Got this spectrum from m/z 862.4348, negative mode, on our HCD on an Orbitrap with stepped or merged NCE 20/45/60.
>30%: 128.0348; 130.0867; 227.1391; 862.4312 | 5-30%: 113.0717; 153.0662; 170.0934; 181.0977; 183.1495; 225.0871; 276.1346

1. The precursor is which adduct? [M-H]-
2. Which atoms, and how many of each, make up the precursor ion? C44H60N7O11-
3. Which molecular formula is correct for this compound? C44H61N7O11
4. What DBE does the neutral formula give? 18
5. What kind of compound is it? Carboxylic acids and derivatives / Amino acids, peptides, and analogues
6. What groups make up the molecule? carboxylic acid; amide; phenol; primary amine; benzene ring; pyrrolidine
7. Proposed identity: H-Tyr-Pro-Phe-Val-Glu-Pro-Ile-OH
8. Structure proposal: CCC(C)C(NC(=O)C1CCCN1C(=O)C(CCC(=O)O)NC(=O)C(NC(=O)C(Cc1ccccc1)NC(=O)C1CCCN1C(=O)C(N)Cc1ccc(O)cc1)C(C)C)C(=O)O
